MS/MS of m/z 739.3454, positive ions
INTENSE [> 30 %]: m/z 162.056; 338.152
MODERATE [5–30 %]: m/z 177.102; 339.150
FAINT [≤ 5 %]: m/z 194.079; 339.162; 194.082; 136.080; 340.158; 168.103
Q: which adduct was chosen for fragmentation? [2M+H]+. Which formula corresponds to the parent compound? C20H23N3O4. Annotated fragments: 338.152 C19H20N3O3+, 177.102 C10H13N2O+, 162.056 C9H8NO2+. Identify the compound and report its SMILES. CCc1[nH]c(C(=O)Nc2ccc(N3CCCC3=O)cc2)c(C)c1C(=O)OC. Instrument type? Bruker timsTOF Pro 2. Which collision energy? 60 eV. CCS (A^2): 272.8.
